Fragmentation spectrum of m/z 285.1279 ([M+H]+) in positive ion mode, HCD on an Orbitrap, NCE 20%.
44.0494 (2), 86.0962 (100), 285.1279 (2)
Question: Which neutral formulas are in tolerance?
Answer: C10H19ClF2N4O (-3.2 ppm), C13H20N2O3S (+4.1 ppm), C11H22F2N2S2 (+4.8 ppm); 15 CHNOPSFCl formulas within 5 ppm
Question: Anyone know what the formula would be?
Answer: C13H20N2O3S
Question: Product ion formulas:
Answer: 86.0962 C5H12N+
Question: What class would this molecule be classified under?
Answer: Thiophenes / Thiophene carboxylic acids and derivatives
Question: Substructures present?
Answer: ester; amide; methoxy; secondary amine; thiophene
Question: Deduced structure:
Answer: CCCNC(C)C(=O)Nc1c(C)csc1C(=O)OC
Question: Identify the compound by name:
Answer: Articaine
